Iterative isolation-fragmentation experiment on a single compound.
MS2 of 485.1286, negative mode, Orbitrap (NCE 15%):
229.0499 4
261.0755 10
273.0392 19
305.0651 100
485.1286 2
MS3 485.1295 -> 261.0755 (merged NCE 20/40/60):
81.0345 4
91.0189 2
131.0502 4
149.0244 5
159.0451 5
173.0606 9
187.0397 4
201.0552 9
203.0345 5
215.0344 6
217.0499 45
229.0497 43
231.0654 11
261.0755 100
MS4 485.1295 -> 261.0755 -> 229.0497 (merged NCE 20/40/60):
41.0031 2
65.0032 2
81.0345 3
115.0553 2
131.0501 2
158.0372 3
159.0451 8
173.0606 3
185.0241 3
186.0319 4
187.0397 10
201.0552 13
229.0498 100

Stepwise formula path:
C21H25O13- -(C7H12O8)-> C14H13O5- -(CH4O)-> C13H9O4-
Which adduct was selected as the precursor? [M-H]-
Formula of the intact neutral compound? C21H26O13
Based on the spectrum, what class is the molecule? Benzoxepines
Enter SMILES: COC1CC(OC(O)C(O)C(O)C(O)C(O)CO)c2c(cc3cc(C)oc(=O)c3c2O)OC1=O
